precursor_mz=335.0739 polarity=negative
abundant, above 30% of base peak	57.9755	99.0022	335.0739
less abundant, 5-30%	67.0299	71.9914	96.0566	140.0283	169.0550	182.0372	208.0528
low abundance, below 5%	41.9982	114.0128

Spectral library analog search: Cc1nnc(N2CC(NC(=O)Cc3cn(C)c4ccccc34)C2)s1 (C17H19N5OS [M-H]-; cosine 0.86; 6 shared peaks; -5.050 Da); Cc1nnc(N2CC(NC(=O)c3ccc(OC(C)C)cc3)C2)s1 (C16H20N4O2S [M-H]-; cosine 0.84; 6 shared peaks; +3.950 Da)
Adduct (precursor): [M-H]-
Determine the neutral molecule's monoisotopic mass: 336.0812
Candidate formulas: C15H17ClN4OS (0.0 ppm), C9H16ClF3N4O4 (-0.1 ppm), C10H14F2N6O3S (-1.3 ppm), C12H24Cl2FO3P (-3.7 ppm), C14H21ClO5S (+4.0 ppm); 51 CHNOPSFCl formulas within 5 ppm
Elemental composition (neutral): C15H17ClN4OS
double_bond_equivalents: 9
Structure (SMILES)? Cc1nnc(N2CC(NC(=O)CCc3cccc(Cl)c3)C2)s1
MS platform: Orbitrap ID-X, MSn scans merged into one pseudo-MS2
CE: stepped or merged NCE 20/30/40/60
